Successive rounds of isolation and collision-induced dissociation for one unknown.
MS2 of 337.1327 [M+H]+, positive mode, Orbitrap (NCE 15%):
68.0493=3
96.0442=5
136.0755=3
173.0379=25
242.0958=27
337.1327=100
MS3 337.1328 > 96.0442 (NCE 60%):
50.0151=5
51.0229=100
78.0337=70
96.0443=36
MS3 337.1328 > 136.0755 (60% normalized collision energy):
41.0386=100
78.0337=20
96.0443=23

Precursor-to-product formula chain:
C15H21N4O3S+ -(C10H15N3O2S)-> C5H6NO+
C15H21N4O3S+ -(C7H11N3O2S)-> C8H10NO+
Q: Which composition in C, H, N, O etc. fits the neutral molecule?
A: C15H20N4O3S
Q: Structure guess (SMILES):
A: Cc1nn(C)c(C)c1S(=O)(=O)N1CCC(Oc2ccccn2)C1
